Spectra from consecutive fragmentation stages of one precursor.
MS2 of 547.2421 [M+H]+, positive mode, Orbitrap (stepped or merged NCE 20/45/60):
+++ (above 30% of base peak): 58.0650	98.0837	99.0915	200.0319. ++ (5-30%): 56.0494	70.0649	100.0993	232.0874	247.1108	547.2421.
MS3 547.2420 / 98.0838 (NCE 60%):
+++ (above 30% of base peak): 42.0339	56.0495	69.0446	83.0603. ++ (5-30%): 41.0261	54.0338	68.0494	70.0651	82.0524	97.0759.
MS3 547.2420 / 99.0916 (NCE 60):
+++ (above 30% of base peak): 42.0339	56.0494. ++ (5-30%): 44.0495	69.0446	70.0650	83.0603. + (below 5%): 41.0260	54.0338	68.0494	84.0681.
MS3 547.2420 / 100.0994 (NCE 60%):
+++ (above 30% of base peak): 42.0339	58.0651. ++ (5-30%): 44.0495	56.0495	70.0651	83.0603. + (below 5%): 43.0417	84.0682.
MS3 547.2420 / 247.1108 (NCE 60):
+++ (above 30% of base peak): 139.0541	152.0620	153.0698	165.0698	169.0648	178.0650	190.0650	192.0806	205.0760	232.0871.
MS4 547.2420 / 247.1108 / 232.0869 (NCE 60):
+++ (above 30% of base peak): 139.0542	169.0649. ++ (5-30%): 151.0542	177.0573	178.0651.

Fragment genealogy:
C30H30F3N6O+, minus C25H20F3N4O gives C5H10N2+
C30H30F3N6O+, minus C25H19F3N4O gives C5H11N2+
C30H30F3N6O+, minus C25H18F3N4O gives C5H12N2+
formula: C30H29F3N6O
smiles: CCc1ccc(C(=O)Nc2cc(CN3CCN(C)CC3)cc(C(F)(F)F)c2)cc1C#Cc1cnc2ccnn2c1
